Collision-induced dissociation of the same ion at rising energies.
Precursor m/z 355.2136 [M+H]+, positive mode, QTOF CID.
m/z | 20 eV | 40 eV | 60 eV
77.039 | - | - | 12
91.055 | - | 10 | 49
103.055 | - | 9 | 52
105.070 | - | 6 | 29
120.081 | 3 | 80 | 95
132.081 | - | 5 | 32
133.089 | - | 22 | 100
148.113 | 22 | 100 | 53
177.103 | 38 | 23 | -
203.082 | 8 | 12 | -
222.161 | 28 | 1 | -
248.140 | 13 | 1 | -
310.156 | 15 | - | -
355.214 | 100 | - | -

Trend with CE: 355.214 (C20H27N4O2+) dominant early, 133.089 (C9H11N+) dominant late.
Formula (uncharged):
C20H26N4O2
Predicted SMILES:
c1cccc(C(CN(C)C)NC(=O)CNC(=O)NCc2ccccc2)c1
